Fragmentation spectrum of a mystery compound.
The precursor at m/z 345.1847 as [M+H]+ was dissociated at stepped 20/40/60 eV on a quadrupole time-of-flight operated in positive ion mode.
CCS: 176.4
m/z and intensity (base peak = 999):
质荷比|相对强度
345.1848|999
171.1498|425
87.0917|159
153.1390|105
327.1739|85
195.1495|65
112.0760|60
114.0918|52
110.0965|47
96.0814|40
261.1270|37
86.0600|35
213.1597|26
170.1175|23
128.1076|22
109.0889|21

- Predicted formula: C16H28N2O4S
- Compound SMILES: O=C(CS(=O)(=O)C1CCCC1)N1CCN(C2CCCC2O)CC1
- Name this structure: 2-(cyclopentanesulfonyl)-1-[4-(2-hydroxycyclopentyl)piperazin-1-yl]ethan-1-one
